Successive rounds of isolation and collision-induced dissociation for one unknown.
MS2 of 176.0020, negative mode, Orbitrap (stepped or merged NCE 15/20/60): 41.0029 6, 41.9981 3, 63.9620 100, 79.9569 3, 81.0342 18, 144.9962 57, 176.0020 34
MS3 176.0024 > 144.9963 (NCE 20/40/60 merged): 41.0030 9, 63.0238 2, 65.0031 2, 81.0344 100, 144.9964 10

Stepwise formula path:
C5H6NO4S- -(HNO)-> C5H5O3S-
Adduct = [M-H]-
Formula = C5H7NO4S
Smiles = Cc1ccc(S(=O)(=O)NO)o1
Name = Cimlanod
